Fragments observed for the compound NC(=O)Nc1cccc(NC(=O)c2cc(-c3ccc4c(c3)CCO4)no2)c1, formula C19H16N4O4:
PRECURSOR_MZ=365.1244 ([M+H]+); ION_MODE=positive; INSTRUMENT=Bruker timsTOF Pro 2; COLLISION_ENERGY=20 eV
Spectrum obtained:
#1 145.040; I=5 "C8H5N2O+"
#2 146.061; I=11 "C9H8NO+"
#3 158.061; I=4 "C10H8NO+"
#4 186.056; I=70 "C11H8NO2+"
#5 320.104; I=2 "C18H14N3O3+"
#6 322.119; I=15 "C18H16N3O3+"
#7 348.099; I=100 "C19H14N3O4+"
#8 365.125; I=18 "C19H17N4O4+"
